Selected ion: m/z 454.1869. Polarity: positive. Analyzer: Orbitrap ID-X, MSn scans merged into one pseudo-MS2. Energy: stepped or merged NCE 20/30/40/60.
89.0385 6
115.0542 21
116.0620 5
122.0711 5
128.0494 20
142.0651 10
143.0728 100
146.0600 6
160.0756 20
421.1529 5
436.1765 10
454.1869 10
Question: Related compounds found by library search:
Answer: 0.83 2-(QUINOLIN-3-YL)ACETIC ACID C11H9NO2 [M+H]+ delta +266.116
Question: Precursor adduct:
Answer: [M+H]+
Question: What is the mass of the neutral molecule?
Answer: 453.1801
Question: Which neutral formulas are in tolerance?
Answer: C26H23N5O3 (-1.0 ppm), C19H34ClFN3O2PS (+3.2 ppm), C18H36Cl2F2NO3P (+4.0 ppm); 94 CHNOPSFCl formulas within 5 ppm
Question: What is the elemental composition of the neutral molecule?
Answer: C26H23N5O3
Question: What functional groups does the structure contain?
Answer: amide, methoxy, benzene ring, pyridine, pyrazole, pyrimidine
Question: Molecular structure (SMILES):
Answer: c1cc2ccccc2nc1COc1cc(NC(=O)c2cc(C)nc3cc(C)nn23)ccc1OC
